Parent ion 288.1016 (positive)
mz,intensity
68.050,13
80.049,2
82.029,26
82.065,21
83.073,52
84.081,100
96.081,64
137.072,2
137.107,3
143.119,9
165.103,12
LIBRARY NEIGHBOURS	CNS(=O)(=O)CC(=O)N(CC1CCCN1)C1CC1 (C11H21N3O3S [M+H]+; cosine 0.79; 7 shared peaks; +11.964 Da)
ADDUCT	[M+H]+
FORMULA	C11H17N3O4S
FRAGMENTS	96.081 C6H10N+, 84.081 C5H10N+, 83.073 C5H9N+, 82.065 C5H8N+, 82.029 C4H4NO+
GROUPS	amide, sulfonamide, piperidine
NAME	N-methyl-1-[(1,2-oxazol-3-yl)methanesulfonyl]piperidine-2-carboxamide
SMILES	CNC(=O)C1CCCCN1S(=O)(=O)Cc1ccon1
INSTRUMENT	Bruker timsTOF Pro 2
COLLISION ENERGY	40 eV
CCS	156.7
